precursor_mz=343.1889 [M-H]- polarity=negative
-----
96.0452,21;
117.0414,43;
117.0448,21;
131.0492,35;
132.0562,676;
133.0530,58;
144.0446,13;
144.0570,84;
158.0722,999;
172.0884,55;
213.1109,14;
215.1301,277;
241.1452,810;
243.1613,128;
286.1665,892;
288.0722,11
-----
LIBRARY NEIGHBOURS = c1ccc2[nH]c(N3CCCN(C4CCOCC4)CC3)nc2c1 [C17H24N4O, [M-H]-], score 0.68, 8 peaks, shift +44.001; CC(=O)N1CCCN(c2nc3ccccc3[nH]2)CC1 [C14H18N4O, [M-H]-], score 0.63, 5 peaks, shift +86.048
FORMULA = C17H24N6O2
FRAGMENTS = 286.1665 C15H20N5O-; 241.1452 C14H17N4-; 158.0722 C9H8N3-
SMILES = CNC(=O)NC(=O)C(C)N1CCCN(c2nc3ccccc3[nH]2)CC1
INSTRUMENT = Bruker timsTOF Pro 2
COLLISION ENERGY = 40 eV
CCS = 185.7
